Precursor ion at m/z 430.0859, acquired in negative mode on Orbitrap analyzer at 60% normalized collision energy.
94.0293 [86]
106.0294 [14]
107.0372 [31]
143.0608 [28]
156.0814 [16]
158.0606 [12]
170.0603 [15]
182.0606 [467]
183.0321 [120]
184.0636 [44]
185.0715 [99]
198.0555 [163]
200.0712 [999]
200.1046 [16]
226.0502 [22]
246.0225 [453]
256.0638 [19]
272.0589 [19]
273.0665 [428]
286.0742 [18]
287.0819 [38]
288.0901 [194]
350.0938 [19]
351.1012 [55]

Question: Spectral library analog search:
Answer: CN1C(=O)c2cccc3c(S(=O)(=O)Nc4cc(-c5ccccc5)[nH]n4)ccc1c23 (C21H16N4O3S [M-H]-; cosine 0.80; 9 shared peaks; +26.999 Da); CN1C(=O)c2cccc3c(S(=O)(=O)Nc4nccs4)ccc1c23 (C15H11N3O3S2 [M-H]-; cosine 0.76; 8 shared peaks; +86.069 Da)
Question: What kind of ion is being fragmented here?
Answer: [M-H]-
Question: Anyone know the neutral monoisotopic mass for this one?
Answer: 431.0940
Question: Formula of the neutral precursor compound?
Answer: C23H17N3O4S
Question: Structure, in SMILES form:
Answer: CN1C(=O)c2cccc3c(S(=O)(=O)Nc4ccc(Oc5ccncc5)cc4)ccc1c23
